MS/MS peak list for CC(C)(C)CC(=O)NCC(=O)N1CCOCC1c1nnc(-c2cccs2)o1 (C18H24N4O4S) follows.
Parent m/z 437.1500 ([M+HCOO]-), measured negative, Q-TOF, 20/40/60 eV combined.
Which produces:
293.0713 (999, C12H13N4O3S-), 172.0980 (496), 391.1440 (185, C18H23N4O4S-), 209.0680 (108, C8H9N4O3-), 179.0573 (101, C7H7N4O2-), 74.0240 (90), 165.0420 (48), 128.1077 (25, C7H14NO-)
CCS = 212.2
